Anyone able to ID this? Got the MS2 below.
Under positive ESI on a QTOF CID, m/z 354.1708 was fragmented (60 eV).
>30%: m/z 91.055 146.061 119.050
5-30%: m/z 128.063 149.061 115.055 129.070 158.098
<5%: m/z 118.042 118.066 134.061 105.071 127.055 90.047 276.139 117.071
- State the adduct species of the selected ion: [M+H]+
- MolecularFormula: C21H23NO4
- Connectivity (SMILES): COCc1ccccc1C(=O)N1CCC(C(=O)O)(c2ccccc2)CC1
